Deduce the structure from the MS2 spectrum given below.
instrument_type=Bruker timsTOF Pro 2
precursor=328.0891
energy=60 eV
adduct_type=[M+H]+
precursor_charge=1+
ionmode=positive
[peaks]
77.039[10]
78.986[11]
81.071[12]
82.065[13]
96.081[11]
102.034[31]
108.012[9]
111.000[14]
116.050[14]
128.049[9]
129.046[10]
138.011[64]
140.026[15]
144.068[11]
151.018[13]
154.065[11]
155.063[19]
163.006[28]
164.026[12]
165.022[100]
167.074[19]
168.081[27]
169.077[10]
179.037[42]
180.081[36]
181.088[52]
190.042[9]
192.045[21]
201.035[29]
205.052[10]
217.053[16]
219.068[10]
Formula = C14H18ClN3O2S
Smiles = CS(=O)(=O)NCC1CCCN(c2c(Cl)cccc2C#N)C1
